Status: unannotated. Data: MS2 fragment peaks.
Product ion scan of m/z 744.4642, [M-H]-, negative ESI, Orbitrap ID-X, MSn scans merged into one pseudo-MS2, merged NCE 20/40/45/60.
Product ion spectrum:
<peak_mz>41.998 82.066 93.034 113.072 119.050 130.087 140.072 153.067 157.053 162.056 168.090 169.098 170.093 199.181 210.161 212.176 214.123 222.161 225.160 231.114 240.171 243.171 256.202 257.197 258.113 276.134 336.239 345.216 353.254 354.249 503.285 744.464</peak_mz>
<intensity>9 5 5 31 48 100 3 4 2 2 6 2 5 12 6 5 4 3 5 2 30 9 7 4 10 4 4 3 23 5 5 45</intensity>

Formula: C38H63N7O8. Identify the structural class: Carboxylic acids and derivatives / Amino acids, peptides, and analogues. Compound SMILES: CCC(C)C(NC(=O)C(Cc1ccc(O)cc1)NC(=O)C1CCCN1C(=O)C(NC(=O)C(N)CCCCN)C(C)CC)C(=O)NC(CC(C)C)C(=O)O. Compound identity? Neuromedin N.
